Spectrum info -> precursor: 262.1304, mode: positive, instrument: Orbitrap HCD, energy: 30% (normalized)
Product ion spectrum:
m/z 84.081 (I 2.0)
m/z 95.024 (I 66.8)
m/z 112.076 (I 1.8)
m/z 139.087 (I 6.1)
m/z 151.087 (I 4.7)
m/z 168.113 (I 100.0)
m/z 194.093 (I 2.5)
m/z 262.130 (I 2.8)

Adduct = [M+H]+
Formula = C12H15N5O2
Smiles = Cc1noc(C2CCCN(C(=O)c3cn[nH]c3)C2)n1
